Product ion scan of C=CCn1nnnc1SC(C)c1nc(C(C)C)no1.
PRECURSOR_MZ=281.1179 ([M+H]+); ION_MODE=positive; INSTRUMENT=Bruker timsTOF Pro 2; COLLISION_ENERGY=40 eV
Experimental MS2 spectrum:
74.0068:174 85.0118:30 85.0760:21[C4H9N2+] 86.0071:26 100.0223:30 101.0174:999[C3H5N2S+] 113.0720:39[C5H9N2O+] 129.0125:88[C4H5N2OS+] 139.0875:125[C7H11N2O+] 140.0941:75 171.0588:112[C7H11N2OS+]
Ion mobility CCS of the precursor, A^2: 160.9
